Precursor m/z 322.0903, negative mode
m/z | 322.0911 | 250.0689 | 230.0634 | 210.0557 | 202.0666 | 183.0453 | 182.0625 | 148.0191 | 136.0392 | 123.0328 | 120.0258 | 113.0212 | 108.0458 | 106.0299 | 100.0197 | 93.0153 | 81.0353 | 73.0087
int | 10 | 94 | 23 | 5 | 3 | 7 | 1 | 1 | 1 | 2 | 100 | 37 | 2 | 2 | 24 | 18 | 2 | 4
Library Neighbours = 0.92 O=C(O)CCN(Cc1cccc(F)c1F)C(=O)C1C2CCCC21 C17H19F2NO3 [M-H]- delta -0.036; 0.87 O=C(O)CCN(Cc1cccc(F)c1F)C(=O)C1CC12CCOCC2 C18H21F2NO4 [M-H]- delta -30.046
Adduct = [M-H]-
Neutral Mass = 323.0969
Formula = C16H15F2NO4
Fragments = 250.0689 C13H10F2NO2-; 210.0557 C13H8NO2-; 120.0258 C7H3FN-; 113.0212 C6H3F2-; 73.0087 C6H-
Rdbe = 9
Smiles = Cc1occc1C(=O)N(CCC(=O)O)Cc1cccc(F)c1F
Instrument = Bruker timsTOF Pro 2
Collision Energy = 20/40/60 eV combined
Ccs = 173.7
